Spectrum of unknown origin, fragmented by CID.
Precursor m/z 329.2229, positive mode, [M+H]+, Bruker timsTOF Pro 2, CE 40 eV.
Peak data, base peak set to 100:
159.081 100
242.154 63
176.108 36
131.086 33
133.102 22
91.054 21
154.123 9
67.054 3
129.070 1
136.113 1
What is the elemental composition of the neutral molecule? C20H28N2O2
Structure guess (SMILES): O=C(NC1CCCC1N1CCC(O)C1)c1cccc2c1CCCC2
